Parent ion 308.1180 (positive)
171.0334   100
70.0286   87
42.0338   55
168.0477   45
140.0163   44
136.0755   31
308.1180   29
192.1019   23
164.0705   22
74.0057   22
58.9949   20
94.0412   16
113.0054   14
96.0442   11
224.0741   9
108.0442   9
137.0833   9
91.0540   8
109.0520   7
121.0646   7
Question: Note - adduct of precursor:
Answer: [M+H]+
Question: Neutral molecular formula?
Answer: C13H17N5O2S
Question: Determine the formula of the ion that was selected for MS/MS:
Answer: C13H18N5O2S+
Question: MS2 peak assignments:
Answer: 171.0334 C5H7N4OS+; 70.0286 C3H4NO+; 42.0338 C2H4N+
Question: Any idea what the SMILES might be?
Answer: CCOc1ccc(NC(=O)C(C)Sc2nnnn2C)cc1
Question: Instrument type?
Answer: Orbitrap ID-X, MSn scans merged into one pseudo-MS2
Question: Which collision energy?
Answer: merged NCE 15/20/40/60
